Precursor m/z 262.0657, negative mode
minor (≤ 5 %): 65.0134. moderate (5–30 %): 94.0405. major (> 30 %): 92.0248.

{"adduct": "[M-H]-", "neutral_mass": "263.0728", "formula": "C12H13N3O2S", "groups": "sulfonamide, benzene ring", "smiles": "Cc1cccc(CS(=O)(=O)Nc2cnccn2)c1", "name": "1-(3-methylphenyl)-N-(pyrazin-2-yl)methanesulfonamide", "instrument": "Bruker timsTOF Pro 2", "collision_energy": "60 eV", "ccs": "158.2"}
